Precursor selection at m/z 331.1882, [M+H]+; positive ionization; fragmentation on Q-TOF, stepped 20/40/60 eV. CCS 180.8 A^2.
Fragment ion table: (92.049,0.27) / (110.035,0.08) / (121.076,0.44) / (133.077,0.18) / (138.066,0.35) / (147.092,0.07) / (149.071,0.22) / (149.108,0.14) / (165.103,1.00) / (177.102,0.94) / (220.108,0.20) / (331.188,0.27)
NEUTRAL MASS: 330.1804
PRECURSOR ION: C16H23N6O2+
FRAGMENTS: 177.102 C10H13N2O+; 165.103 C9H13N2O+; 121.076 C7H9N2+
FORMULA: C16H22N6O2
RDBE: 9
GROUPS: urea, pyridine, morpholine, pyrazole
SMILES: CCn1cc(NC(=O)NCc2cccnc2N2CCOCC2)cn1
